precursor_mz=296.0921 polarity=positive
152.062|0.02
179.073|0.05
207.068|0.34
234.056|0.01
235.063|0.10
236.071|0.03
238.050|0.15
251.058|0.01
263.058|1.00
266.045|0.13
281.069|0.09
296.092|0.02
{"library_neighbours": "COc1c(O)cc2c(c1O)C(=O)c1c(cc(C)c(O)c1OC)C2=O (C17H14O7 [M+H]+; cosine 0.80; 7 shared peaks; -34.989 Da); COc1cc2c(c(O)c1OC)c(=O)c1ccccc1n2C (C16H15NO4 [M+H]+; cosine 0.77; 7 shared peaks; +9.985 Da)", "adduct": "[M+H]+", "neutral_mass": "295.0845", "formula": "C17H13NO4", "precursor_ion": "C17H14NO4+", "neutral_losses": "CH3 (a methyl radical) to 281.069", "rdbe": "12", "class": "Alkaloids and derivatives > Aristolactams", "groups": "lactam, phenol, methoxy, benzene ring", "smiles": "COc1c(OC)c(O)c2c3c(cc4ccccc42)NC(=O)c13", "name": "Piperolactam D", "main_family": "Piperaceae", "instrument": "Orbitrap ID-X", "collision_energy": "45% (normalized)"}
